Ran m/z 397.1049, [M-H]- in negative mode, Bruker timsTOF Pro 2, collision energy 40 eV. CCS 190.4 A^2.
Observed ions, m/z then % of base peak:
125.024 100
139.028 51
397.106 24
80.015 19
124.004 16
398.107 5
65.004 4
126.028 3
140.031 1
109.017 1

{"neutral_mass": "398.1123", "candidate_formulas": "C15H21F3N2O5S (-0.4 ppm), C21H14N6O3 (-1.4 ppm), C9H22F3N6O4PS (+2.2 ppm), C18H23F5S2 (-9.9 ppm); 188 CHNOPSFCl formulas within 10 ppm", "formula": "C15H21F3N2O5S", "fragments": "125.024 C6H5O3-", "groups": "ester; methoxy; tertiary amine; sulfonamide; piperidine; furan; trifluoromethyl", "smiles": "COC(=O)c1coc(S(=O)(=O)NC(C)C2CCN(CC(F)(F)F)CC2)c1"}
